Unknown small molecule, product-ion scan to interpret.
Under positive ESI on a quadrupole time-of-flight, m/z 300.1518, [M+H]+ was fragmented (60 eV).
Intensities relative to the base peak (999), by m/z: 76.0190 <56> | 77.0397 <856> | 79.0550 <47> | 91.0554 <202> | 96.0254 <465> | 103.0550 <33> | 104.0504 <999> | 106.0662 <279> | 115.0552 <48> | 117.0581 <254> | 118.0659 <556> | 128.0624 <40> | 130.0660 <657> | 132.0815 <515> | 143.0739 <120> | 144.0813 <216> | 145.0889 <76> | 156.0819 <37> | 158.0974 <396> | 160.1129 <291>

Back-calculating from [M+H]+, 300.1518 - 1.0073 yields a neutral mass of 299.1445 Da.
Accurate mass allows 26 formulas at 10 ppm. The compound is C17H18FN3O (+3.8 ppm, 10 rings plus double bonds).
Going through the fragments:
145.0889 C10H11N+, loss of C7H8FN2O
96.0254 C5H3FN+, loss of C12H16N2O
Annotation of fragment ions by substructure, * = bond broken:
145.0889 *CCCN(C*)c1ccccc1
96.0254 *c1ccc(F)cn1
The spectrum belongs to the C17H18FN3O compound O=C(NC1CCCN(c2ccccc2)C1)c1ccc(F)cn1.
